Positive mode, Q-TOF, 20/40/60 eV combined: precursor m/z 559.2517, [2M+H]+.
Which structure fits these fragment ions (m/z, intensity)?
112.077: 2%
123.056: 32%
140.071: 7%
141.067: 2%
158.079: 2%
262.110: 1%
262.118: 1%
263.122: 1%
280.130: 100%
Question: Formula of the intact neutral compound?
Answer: C13H17N3O4
Question: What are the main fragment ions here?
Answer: 280.130 C13H18N3O4+; 140.071 C7H10NO2+; 123.056 C6H7N2O+
Question: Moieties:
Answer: carboxylic acid, amide, pyrrolidine, pyrazole
Question: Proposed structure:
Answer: Cc1n[nH]c(C(=O)N2CC3COCC3(C(=O)O)C2)c1C
